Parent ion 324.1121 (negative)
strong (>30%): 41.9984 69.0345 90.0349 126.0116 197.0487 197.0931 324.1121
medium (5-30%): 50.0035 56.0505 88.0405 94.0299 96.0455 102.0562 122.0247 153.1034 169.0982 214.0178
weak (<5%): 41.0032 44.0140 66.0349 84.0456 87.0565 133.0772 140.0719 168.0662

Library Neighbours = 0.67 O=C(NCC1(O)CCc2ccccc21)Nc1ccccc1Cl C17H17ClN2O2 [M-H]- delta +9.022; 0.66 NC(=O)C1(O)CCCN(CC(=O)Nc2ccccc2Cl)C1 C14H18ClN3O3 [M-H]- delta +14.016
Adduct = [M-H]-
Neutral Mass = 325.1193
Candidate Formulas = C15H20ClN3O3 (+0.2 ppm), C16H15F4N3 (-2.6 ppm), C13H24FNO3S2 (+3.7 ppm), C13H19N5O3S (-4.6 ppm); 22 CHNOPSFCl formulas within 5 ppm
Formula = C15H20ClN3O3
Smiles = CC(C(=O)Nc1ccccc1Cl)N1CCC(O)(C(N)=O)CC1
Name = 1-{1-[(2-chlorophenyl)carbamoyl]ethyl}-4-hydroxypiperidine-4-carboxamide
Instrument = Orbitrap ID-X, MSn scans merged into one pseudo-MS2
Collision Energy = stepped or merged NCE 20/30/40/60
